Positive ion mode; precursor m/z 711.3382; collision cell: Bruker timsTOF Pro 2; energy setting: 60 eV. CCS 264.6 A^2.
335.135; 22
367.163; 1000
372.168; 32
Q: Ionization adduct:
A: [2M+Na]+
Q: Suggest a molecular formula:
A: C19H24N2O4
